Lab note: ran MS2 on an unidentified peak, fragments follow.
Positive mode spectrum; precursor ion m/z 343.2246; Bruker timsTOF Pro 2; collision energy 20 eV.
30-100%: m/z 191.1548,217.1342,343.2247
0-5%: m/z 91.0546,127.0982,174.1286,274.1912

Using [M+H]+, the arithmetic 343.2246 - 1.0073 gives 342.2173 Da for M.
27 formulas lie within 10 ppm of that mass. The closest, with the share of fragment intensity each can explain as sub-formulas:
C18H26N6O +1.5 ppm, 100%
C15H27FN6O2 -1.8 ppm, 51%
C13H26F4N6 +5.3 ppm, 55%
The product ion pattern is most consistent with C18H26N6O (mass error +1.5 ppm, RDBE 9).
Annotated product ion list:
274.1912 C16H24N3O+, loss of C2H3N3
217.1342 C13H17N2O+, loss of C5H10N4
191.1548 C12H19N2+, loss of C6H8N4O
Substructure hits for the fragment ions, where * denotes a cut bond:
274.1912 *CC(C)NC(=O)NC1CN(Cc2ccccc2)CC1C
217.1342 *C(=O)NC1CN(Cc2ccccc2)CC1C
191.1548 *NC1CN(Cc2ccccc2)CC1C
What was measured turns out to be CC(Cn1cncn1)NC(=O)NC1CN(Cc2ccccc2)CC1C, i.e. C18H26N6O.
